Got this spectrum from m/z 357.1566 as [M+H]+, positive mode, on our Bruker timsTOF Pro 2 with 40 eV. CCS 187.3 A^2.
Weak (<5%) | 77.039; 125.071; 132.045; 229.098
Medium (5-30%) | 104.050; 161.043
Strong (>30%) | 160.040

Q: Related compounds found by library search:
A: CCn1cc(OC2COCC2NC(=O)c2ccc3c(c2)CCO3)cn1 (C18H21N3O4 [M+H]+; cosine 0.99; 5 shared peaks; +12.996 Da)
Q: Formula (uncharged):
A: C18H20N4O4
Q: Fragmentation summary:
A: 160.040 C9H6NO2+; 132.045 C8H6NO+; 104.050 C7H6N+
Q: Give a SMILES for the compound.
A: CCn1cc(OC2COCC2NC(=O)c2ccc3nc(C)oc3c2)cn1
